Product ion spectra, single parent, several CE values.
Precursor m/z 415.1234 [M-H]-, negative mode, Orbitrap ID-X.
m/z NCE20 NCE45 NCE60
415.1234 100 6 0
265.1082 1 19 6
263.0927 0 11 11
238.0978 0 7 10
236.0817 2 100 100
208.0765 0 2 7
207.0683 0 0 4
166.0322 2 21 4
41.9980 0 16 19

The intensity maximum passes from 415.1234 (C23H19N4O2S-) at low energy to 236.0817 (C14H10N3O-) at high energy.
List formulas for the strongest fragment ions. 265.1082 C15H13N4O-; 263.0927 C15H11N4O-; 236.0817 C14H10N3O-; 166.0322 C8H8NOS-; 41.9980 CNO-
Formula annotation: C23H20N4O2S
Chemical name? 2-phenyl-7-[2-(phenylsulfanyl)acetyl]-5,6,7,8-tetrahydropyrazolo[1,5-a]pyrido[4,3-d]pyrimidin-9(1H)-one
In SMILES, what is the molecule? C1c2c(nc3cc(-c4ccccc4)[nH]n3c2=O)CCN1C(=O)CSc1ccccc1
